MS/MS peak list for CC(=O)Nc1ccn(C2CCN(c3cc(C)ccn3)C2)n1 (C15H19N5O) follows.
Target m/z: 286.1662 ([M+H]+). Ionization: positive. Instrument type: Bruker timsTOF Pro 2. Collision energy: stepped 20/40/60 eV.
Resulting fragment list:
# mass/charge, I(rel), annotation
65.039, 38, 
92.050, 390, C6H6N+
109.077, 30, C6H9N2+
117.058, 27, C8H7N+
119.061, 23, C7H7N2+
121.077, 33, C7H9N2+
131.061, 81, C8H7N2+
132.081, 36, C9H10N+
133.077, 215, C8H9N2+
144.081, 47, C10H10N+
145.077, 187, C9H9N2+
146.084, 257, C9H10N2+
159.093, 104, C10H11N2+
161.108, 913, C10H13N2+
244.155, 27, C13H18N5+
286.166, 999, C15H20N5O+
Collision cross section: 162.2
